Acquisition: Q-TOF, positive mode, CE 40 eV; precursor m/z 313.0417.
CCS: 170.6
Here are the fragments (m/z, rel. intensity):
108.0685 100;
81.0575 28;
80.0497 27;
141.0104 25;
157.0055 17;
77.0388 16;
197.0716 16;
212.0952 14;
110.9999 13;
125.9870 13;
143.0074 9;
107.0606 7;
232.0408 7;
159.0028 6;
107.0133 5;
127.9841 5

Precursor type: [M+H]+
Best-fit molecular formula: C13H13ClN2O3S
Deduced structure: COc1ccc(S(=O)(=O)Nc2cc(C)ccn2)cc1Cl
